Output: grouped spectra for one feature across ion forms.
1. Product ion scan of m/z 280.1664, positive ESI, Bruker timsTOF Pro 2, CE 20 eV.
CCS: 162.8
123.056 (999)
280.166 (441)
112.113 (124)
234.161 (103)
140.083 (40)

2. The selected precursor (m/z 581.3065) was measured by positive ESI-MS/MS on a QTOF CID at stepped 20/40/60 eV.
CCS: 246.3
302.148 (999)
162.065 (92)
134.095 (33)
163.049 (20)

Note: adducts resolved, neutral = 279.1591 from 280.1664 as [M+H]+, 279.1586 from 581.3065 as [2M+Na]+.
Formula: C14H21N3O3
Fragments: from the [M+H]+ precursor, 234.161 C13H20N3O+, 140.083 C6H10N3O+, 123.056 C6H7N2O+, 112.113 C7H14N+
Smiles: OC(=O)C1(NC(=O)c2cnn(C)c2C)CCCCCC1
Name: 1-(1,5-dimethyl-1H-pyrazole-4-amido)cycloheptane-1-carboxylic acid
